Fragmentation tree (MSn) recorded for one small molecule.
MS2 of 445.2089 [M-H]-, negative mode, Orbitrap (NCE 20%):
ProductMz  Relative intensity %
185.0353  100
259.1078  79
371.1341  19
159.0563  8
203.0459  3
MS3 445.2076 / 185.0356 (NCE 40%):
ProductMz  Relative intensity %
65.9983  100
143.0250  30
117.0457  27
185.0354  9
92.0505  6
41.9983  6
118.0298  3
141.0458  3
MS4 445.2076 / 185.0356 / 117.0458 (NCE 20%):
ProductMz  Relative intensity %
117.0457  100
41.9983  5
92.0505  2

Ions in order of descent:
C22H29N4O6-, minus C12H24N2O4 gives C10H5N2O2-, minus C3O2 gives C7H5N2-
formula	C22H30N4O6
smiles	CC(C)(C)OC(=O)Nc1ccc(-c2cc(C(=O)NCCCCCCC(=O)NO)no2)cc1
